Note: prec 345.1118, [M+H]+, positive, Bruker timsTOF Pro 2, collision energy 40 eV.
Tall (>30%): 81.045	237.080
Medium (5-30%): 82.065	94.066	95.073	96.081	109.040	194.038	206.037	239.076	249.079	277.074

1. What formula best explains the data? C17H17ClN4O2
2. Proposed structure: O=C(Cn1cccn1)N1CCC(c2nc3cc(Cl)ccc3o2)CC1
3. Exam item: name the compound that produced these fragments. 1-[4-(5-chloro-1,3-benzoxazol-2-yl)piperidin-1-yl]-2-(1H-pyrazol-1-yl)ethan-1-one
